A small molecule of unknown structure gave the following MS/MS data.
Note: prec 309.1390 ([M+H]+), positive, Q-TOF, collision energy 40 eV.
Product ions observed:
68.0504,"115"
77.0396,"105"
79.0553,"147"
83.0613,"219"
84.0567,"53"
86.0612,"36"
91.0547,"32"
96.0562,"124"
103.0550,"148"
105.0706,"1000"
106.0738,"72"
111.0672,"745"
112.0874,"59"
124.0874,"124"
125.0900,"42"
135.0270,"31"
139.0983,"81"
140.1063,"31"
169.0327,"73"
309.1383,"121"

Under [M+H]+, neutral M equals 309.1390 - 1.0073 = 308.1317 Da.
Elemental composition C14H20N4O2S (+3.3 ppm, RDBE 7), picked from 36 formulas within 10 ppm.
Identify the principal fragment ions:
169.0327 C8H9O2S+, loss of C6H12N4
139.0983 C6H11N4+, loss of C8H10O2S
124.0874 C6H10N3+, loss of C8H11NO2S
111.0672 C4H7N4+, loss of C10H14O2S
105.0706 C8H9+, loss of C6H12N4O2S
103.0550 C8H7+, loss of C6H14N4O2S
96.0562 C4H6N3+, loss of C10H15NO2S
79.0553 C6H7+, loss of C8H14N4O2S
77.0396 C6H5+, loss of C8H16N4O2S; phenyl
Substructures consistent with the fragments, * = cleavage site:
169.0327 *S(=O)(=O)c1ccccc1CC
139.0983 *NCc1c(C)nnn1CC
124.0874 *Cc1c(C)nnn1CC
111.0672 *NCc1c(C)nnn1*
Result: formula C14H20N4O2S, SMILES CCc1ccccc1S(=O)(=O)NCc1c(C)nnn1CC
